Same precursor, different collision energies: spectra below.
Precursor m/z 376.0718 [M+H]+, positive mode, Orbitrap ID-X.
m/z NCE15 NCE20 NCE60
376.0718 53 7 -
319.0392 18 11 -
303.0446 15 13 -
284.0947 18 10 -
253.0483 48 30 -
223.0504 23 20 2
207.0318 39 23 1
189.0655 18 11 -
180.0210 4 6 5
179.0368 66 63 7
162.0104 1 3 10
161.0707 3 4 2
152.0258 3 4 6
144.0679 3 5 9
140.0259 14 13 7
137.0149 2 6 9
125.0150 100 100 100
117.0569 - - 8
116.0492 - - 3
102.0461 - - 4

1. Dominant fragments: 140.0259 C7H7ClN+; 125.0150 C7H6Cl+
2. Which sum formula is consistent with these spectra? C17H15Cl2N5O
3. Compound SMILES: Cc1ccc(NC(=O)c2nnn(Cc3ccccc3Cl)c2N)c(Cl)c1
